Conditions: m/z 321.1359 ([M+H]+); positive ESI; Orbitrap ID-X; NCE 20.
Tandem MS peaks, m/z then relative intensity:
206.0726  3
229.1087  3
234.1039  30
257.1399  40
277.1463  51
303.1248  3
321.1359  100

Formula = C15H17FN4O3
Class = Naphthyridines
Groups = carboxylic acid, secondary amine, pyridine, piperazine, aryl fluoride
Smiles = CCn1cc(C(=O)O)c(=O)c2cc(F)c(N3CCNCC3)nc21
Name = enoxacin
